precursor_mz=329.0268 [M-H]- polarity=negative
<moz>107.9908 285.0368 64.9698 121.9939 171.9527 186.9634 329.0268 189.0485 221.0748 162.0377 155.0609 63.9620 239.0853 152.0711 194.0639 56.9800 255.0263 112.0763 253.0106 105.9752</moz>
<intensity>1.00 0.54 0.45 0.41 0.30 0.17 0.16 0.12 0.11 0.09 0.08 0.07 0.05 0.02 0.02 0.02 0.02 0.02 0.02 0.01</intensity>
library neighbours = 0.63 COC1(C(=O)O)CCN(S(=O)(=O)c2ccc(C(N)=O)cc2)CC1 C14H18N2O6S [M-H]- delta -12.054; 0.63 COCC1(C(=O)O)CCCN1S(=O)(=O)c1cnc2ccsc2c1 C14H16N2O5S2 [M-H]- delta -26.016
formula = C12H14N2O5S2
precursor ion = C12H13N2O5S2-
rdbe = 7
groups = carboxylic acid; methoxy; nitrile; sulfonamide; piperidine; thiophene
smiles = COC1(C(=O)O)CCN(S(=O)(=O)c2ccc(C#N)s2)CC1
instrument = Orbitrap ID-X
collision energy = 30% (normalized)
